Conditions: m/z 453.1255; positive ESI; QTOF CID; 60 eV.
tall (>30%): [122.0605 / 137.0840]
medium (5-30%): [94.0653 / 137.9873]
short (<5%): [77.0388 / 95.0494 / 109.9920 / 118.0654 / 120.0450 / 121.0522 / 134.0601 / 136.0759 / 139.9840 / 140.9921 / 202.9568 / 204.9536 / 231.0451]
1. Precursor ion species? [M+H]+
2. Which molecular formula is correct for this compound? C21H25ClN2O5S
3. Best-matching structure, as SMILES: COc1ccccc1N(C)S(=O)(=O)c1ccc(Cl)c(C(=O)N2CCCC(CO)C2)c1
